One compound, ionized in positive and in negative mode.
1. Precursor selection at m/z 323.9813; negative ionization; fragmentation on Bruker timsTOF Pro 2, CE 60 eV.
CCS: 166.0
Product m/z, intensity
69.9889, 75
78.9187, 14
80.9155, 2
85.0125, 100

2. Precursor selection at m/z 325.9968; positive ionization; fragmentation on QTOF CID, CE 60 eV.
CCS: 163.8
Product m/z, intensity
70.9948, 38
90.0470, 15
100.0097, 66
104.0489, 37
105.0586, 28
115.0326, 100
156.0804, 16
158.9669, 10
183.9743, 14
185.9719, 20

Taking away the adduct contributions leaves 324.9886 from 323.9813 as [M-H]-, 324.9895 from 325.9968 as [M+H]+.
Q: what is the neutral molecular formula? C12H12BrN3OS. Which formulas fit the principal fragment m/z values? from the [M+H]+ precursor, 115.0326 C4H7N2S+; 105.0586 C7H7N+; 104.0489 C7H6N+; 100.0097 C3H4N2S+; 90.0470 C7H6+. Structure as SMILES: CCc1nnsc1C(=O)Nc1ccc(Br)c(C)c1.
